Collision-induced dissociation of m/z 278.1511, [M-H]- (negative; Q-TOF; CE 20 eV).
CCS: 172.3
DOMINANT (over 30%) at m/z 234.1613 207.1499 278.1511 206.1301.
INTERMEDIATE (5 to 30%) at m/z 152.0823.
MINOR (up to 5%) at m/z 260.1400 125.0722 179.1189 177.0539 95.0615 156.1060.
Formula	C14H21N3O3
Fragments	260.1400 C14H18N3O2-, 234.1613 C13H20N3O-, 206.1301 C11H16N3O-, 152.0823 C7H10N3O-, 125.0722 C6H9N2O-
Name	2-[N-cyclohexyl-1-(1-ethyl-1H-pyrazol-4-yl)formamido]acetic acid
Smiles	CCn1cc(C(=O)N(CC(=O)O)C2CCCCC2)cn1
